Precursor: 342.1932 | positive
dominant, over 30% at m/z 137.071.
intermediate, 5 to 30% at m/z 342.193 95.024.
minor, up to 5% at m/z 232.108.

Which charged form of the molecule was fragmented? [M+H]+. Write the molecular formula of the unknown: C18H23N5O2. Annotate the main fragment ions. 232.108 C12H14N3O2+, 137.071 C7H9N2O+, 95.024 C4H3N2O+. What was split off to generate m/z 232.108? C6H10N2. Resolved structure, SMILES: CC(C)n1cc(C(=O)N2CCC(NC(=O)c3cccnc3)CC2)cn1. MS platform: Bruker timsTOF Pro 2. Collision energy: 20 eV. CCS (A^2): 189.0.
